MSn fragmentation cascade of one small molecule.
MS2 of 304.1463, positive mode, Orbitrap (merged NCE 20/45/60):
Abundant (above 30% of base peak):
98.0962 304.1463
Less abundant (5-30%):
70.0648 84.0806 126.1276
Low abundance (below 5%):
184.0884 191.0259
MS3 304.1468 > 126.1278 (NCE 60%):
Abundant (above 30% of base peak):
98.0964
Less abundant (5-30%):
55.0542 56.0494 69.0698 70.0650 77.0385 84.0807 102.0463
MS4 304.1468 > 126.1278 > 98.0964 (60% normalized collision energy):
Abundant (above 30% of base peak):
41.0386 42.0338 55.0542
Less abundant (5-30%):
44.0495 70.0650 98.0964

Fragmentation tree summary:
C18H23ClNO+ -(C10H7ClO)-> C8H16N+ -(C2H4)-> C6H12N+
adduct	[M+H]+
formula	C18H22ClNO
smiles	Clc1ccc(OCCCN2CCCCC2)c2ccccc12
